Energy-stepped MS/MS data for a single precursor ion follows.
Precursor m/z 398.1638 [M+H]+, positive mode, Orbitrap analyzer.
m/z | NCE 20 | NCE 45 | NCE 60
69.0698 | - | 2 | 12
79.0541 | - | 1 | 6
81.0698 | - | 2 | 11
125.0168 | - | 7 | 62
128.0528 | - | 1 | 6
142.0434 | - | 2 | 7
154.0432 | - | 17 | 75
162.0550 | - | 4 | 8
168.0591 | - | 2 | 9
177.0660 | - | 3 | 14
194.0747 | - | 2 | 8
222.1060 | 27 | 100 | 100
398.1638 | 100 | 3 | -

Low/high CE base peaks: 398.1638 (C20H24N5O2S+) / 222.1060 (C11H16N3S+).
Main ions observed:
222.1060 C11H16N3S+, 177.0660 C9H9N2O2+, 154.0432 C6H8N3S+, 125.0168 C5H5N2S+, 81.0698 C6H9+, 69.0698 C5H9+
Q: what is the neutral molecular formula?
C20H23N5O2S
Q: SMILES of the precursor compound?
COc1ccc2c(=O)n(CC3CCN(c4nnc(C5CC5)s4)CC3)cnc2c1
